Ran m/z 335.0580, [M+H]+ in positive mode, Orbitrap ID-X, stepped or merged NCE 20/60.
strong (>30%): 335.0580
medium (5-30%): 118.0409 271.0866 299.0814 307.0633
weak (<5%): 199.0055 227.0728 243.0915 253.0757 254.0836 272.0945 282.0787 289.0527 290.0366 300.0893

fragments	307.0633 C18H12ClN2O+, 299.0814 C19H11N2O2+, 271.0866 C18H11N2O+
neutral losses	CO (carbon monoxide) to 307.0633; ClH (hydrogen chloride) to 299.0814
formula	C19H11ClN2O2
smiles	N#Cc1c(-c2ccccc2Cl)c2c([nH]c1=O)-c1ccccc1OC2
